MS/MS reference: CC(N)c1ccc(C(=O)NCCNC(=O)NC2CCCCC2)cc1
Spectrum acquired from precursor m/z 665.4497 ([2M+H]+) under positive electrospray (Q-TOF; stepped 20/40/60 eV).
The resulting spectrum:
strong (>30%): 191.118 [C11H15N2O+] 208.145 [C11H18N3O+] 333.229 [C18H29N4O2+]
medium (5-30%): 100.112 [C6H14N+] 148.076 [C9H10NO+] 174.092 [C11H12NO+] 234.123 [C12H16N3O2+]
weak (<5%): 131.049 [C9H7O+] 162.092 [C10H12NO+]
